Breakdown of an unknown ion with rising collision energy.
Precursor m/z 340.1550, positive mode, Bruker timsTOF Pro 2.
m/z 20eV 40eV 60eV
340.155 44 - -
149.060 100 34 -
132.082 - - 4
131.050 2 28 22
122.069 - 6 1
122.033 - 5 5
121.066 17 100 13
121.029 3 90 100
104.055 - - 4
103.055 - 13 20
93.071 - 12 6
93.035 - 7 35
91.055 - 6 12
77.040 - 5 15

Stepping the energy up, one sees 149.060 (C9H9O2+) lose its lead to 121.029 (C7H5O2+).
Q: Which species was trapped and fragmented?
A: [M+H]+
Q: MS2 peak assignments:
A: 149.060 C9H9O2+, 131.050 C9H7O+, 121.066 C8H9O+, 121.029 C7H5O2+, 103.055 C8H7+, 93.071 C7H9+, 93.035 C6H5O+, 91.055 C7H7+
Q: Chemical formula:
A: C20H21NO4
Q: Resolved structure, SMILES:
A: CCOc1ccccc1C(=O)N1CCCc2c(C(=O)OC)cccc21
Q: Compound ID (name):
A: methyl 1-(2-ethoxybenzoyl)-1,2,3,4-tetrahydroquinoline-5-carboxylate
